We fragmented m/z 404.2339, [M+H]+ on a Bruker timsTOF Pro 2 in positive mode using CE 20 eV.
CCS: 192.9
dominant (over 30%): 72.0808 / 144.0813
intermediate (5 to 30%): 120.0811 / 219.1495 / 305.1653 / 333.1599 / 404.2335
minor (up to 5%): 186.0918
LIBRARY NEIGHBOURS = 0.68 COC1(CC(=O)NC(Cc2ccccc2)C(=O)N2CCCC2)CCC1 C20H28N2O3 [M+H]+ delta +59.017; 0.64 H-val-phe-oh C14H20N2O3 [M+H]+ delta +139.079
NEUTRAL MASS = 403.2260
CANDIDATE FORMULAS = C25H29N3O2 (+1.6 ppm), C17H36ClF2N3OS (+7.6 ppm), C14H35Cl2N7O2 (+9.2 ppm), C19H34FN3O3S (-9.6 ppm); 65 CHNOPSFCl formulas within 10 ppm
FORMULA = C25H29N3O2
NEUTRAL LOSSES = C4H9N (pyrrolidine) to 333.1599
DIAGNOSTIC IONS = 120.0811 = phenylalanine immonium
SMILES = CC(CC(=O)NC(Cc1ccccc1)C(=O)N1CCCC1)c1c[nH]c2ccccc12
